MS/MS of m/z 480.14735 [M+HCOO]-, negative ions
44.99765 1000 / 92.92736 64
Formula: C21H21N7O2S
Smiles: O=S(=O)(c1ccccc1)N1CCCN(c2ccc3nnc(-c4cccnc4)n3n2)CC1
Instrument: Orbitrap ID-X
Collision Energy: 15% (normalized)
